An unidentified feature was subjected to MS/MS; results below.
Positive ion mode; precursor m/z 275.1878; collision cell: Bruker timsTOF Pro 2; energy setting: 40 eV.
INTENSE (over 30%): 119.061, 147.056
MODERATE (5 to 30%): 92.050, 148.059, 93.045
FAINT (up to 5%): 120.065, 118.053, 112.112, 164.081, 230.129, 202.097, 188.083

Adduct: [M+H]+
Formula: C15H22N4O
Smiles: CN(C)C1(CNC(=O)c2cnc(C3CC3)nc2)CCC1
